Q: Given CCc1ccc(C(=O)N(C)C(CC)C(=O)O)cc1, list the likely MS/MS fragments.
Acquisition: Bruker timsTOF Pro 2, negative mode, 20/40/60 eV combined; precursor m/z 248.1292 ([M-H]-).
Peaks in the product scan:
strong (>30%): 248.1298 [C14H18NO3-] 202.1241 [C13H16NO-] 105.0710 [C8H9-]
medium (5-30%): 204.1396 [C13H18NO-] 186.1284 [C13H16N-] 162.0918 [C10H12NO-]
weak (<5%): 187.0998 [C12H13NO-] 174.0910 [C11H12NO-] 161.0971 [C11H13O-] 161.0848 [C10H11NO-]
